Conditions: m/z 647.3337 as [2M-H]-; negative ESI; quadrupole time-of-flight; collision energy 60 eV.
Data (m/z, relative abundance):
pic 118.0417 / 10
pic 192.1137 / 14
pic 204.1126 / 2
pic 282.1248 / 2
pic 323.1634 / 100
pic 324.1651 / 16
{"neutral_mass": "324.1699", "formula": "C17H20N6O", "smiles": "CN(C)C(=O)c1c[nH]nc1C1CCCN(c2cccnc2C#N)C1"}
